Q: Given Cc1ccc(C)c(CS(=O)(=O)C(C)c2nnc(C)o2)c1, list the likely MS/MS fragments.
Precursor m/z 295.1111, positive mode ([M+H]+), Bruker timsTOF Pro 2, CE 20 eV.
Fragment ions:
TALL, over 30% at m/z 119.086	231.150.
MEDIUM, 5 to 30% at m/z 111.056	118.078	201.103	230.141.
SHORT, up to 5% at m/z 147.117	202.110	215.124.
Ion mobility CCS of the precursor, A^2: 159.0
